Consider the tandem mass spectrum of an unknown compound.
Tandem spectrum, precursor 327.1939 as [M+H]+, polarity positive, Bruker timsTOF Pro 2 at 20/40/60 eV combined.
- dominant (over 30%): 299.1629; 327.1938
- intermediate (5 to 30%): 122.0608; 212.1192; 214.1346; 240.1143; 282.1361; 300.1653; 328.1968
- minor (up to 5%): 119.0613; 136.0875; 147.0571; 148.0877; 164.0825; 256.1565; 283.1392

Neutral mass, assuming [M+H]+: 327.1939 - 1.0073 = 326.1866 Da.
Tolerance 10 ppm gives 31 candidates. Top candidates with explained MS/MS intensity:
C15H27N4O2P -1.7 ppm, 69%
C16H27ClN4O -2.2 ppm, 69%
C17H22N6O +3.4 ppm, 85%
C12H22F4N6 +7.4 ppm, 69%
Discriminating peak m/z 147.0571: C17H22N6O explains as C8H7N2O+; C12H22F4N6 has no candidate.
Most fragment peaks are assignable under C17H22N6O, so it is kept (+3.4 ppm, RDBE 10).
My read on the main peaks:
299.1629 C15H19N6O+, loss of ethylene (C2H4)
282.1361 C15H16N5O+, loss of C2H7N
214.1346 C13H16N3+, loss of C4H7N3O
164.0825 C8H10N3O+, loss of C9H13N3
148.0877 C8H10N3+, loss of C9H13N3O
136.0875 C7H10N3+, loss of C10H13N3O
119.0613 C7H7N2+, loss of C10H16N4O
Candidate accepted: Cc1cc(N2CCC(c3cc(O)nc(N)n3)C2)nc(C2CCC2)n1, C17H22N6O.
The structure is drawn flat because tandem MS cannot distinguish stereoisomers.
